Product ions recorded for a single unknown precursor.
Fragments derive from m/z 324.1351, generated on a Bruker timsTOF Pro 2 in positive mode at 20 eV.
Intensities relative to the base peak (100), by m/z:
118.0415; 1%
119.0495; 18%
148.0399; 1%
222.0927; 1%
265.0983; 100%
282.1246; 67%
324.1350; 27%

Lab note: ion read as [M+H]+, so M = 324.1351 - 1.0073 = 323.1278 Da.
Taking C18H17N3O3 from the 43 candidates at 10 ppm (+2.6 ppm error, RDBE 12).
Peak-by-peak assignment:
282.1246 C16H16N3O2+, loss of ketene (C2H2O)
265.0983 C16H13N2O2+, loss of C2H5NO
119.0495 C8H7O+, loss of C10H11N3O2
Matched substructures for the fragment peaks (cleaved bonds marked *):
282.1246 *NCc1ccc(C(=O)Nc2ccc3c(c2)C(=O)NC3)cc1
265.0983 *Cc1ccc(C(=O)Nc2ccc3c(c2)C(=O)NC3)cc1
119.0495 *Cc1ccc(C(*)=O)cc1
Match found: C18H17N3O3 / c1c(NC(=O)c2ccc(CNC(C)=O)cc2)ccc2c1C(=O)NC2
